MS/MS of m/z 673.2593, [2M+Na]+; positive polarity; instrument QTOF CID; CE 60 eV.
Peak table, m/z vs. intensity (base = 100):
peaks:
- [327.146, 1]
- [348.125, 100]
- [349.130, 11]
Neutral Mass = 325.1348
Formula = C16H23NO4S
